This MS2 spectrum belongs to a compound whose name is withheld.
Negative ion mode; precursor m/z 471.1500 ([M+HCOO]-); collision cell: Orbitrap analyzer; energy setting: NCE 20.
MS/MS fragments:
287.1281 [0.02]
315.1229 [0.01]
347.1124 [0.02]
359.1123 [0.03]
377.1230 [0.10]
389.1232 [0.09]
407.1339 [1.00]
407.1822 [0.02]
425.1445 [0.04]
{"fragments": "407.1339 C20H23O9-, 389.1232 C20H21O8-, 377.1230 C19H21O8-", "formula": "C20H26O10", "rdbe": "8", "np_class": "Terpenoids > Triterpenoids", "smiles": "C1OC2(CO)C(O)C(O)C3C4(C)C(O)C(=O)C=C(C)C4CC4OC(=O)C(O)C2(O)C143", "name": "yadanziolide A", "main_family": "Simaroubaceae"}
